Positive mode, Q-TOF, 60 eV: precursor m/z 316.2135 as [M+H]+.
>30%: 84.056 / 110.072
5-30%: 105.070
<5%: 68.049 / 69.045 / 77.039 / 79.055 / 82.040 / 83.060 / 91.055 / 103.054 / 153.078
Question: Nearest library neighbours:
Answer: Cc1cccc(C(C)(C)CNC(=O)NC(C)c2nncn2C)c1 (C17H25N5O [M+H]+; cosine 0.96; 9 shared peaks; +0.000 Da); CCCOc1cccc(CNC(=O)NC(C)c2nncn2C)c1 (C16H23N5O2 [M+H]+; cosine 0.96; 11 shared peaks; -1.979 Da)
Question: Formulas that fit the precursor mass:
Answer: C17H25N5O (+1.0 ppm), C15H30N3O2P (-4.3 ppm), C16H29NO5 (+5.2 ppm), C11H27F2N5O3 (-6.3 ppm), C17H30FNOS (+9.5 ppm); 11 CHNOPSFCl formulas within 10 ppm
Question: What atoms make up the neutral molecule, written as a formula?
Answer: C17H25N5O
Question: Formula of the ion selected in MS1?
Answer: C17H26N5O+
Question: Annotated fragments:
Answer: 110.072 C5H8N3+, 84.056 C3H6N3+, 69.045 C3H5N2+
Question: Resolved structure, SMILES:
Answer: Cc1ccccc1C(C)(C)CNC(=O)NC(C)c1nncn1C
Question: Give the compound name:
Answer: 1-[2-methyl-2-(2-methylphenyl)propyl]-3-[1-(4-methyl-4H-1,2,4-triazol-3-yl)ethyl]urea
